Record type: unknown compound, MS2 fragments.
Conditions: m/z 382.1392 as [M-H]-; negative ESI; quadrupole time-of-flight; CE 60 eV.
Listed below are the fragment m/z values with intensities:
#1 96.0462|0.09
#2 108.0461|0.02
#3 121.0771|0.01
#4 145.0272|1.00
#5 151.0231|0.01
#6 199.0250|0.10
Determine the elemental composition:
C18H20F3N3O3
What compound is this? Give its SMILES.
Cc1noc(C)c1CN(C)C(=O)C(=O)NC(C)c1cccc(C(F)(F)F)c1
